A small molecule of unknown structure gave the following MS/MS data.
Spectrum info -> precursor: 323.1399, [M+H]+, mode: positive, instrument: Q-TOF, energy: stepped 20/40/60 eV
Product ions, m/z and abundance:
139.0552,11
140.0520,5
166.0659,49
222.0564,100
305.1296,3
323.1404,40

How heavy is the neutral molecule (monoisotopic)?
322.1317
Molecular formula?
C19H18N2O3
Degree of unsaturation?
12
Q: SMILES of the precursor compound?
O=C(c1ccc2nc(-c3ccccc3)oc2c1)N1CCC(O)CC1
Name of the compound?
1-(2-phenyl-1,3-benzoxazole-6-carbonyl)piperidin-4-ol
